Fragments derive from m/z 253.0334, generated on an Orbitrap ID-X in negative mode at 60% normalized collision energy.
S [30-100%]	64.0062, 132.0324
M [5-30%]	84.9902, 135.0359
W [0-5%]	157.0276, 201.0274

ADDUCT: [M-H]-
FORMULA: C10H5F3N4O
SMILES: N#CC(C#N)=NNc1ccc(OC(F)(F)F)cc1
NAME: FCCP
